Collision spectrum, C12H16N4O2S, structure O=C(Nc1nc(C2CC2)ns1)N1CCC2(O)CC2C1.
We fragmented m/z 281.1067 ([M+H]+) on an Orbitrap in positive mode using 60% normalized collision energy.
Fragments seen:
LARGE (above 30% of base peak) at m/z 70.0286 [C3H4NO+]; 75.0010; 100.0214; 168.0227 [C6H6N3OS+].
MEDIUM (5-30%) at m/z 42.0338 [C2H4N+]; 56.0130 [C2H2NO+]; 68.0493 [C4H6N+]; 69.0333 [C4H5O+]; 98.0236; 115.0324; 142.0433 [C5H8N3S+].
SMALL (below 5%) at m/z 60.0443; 67.0415 [C4H5N+]; 69.0082 [C2HN2O+]; 130.0070 [C3H4N3OS+]; 158.0019.
